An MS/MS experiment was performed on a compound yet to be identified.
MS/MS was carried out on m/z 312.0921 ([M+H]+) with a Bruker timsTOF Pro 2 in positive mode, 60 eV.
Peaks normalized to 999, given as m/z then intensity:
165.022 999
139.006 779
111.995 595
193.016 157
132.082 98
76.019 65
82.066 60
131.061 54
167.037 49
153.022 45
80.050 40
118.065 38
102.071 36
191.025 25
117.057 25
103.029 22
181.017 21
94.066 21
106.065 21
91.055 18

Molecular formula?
C14H15ClFN3O2
Hydrogen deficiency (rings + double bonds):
8
Can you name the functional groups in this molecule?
alcohol, tertiary amine, pyridine, pyrrolidine, pyrimidine, aryl chloride
Identify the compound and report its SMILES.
O=c1cc(CN2CC(F)CC2CO)nc2ccc(Cl)cn12
